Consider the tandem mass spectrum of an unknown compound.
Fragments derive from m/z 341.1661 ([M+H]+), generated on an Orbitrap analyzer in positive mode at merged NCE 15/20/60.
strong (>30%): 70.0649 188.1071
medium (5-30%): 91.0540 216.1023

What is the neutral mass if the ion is [M+H]+? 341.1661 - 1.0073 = 340.1588 Da.
Of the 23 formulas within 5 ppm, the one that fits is C20H21FN2O2 (+0.3 ppm, RDBE 11).
Main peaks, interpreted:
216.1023 C13H14NO2+, loss of C7H8FN
188.1071 C12H14NO+, loss of C8H8FNO
91.0540 C7H7+, loss of C13H15FN2O2; benzyl/tropylium
70.0649 C4H8N+, loss of C16H14FNO2; pyrrolinium (proline/pyrrolidine immonium)
Interpreted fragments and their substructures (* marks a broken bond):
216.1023 *C(=O)C1CCCN1C(=O)Cc1ccccc1
188.1071 *C1CCCN1C(=O)Cc1ccccc1
91.0540 *Cc1ccccc1
70.0649 *C1CCCN1*
Our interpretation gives N-(5-fluoro-2-methylphenyl)-1-(2-phenylacetyl)pyrrolidine-2-carboxamide (C20H21FN2O2): Cc1ccc(F)cc1NC(=O)C1CCCN1C(=O)Cc1ccccc1
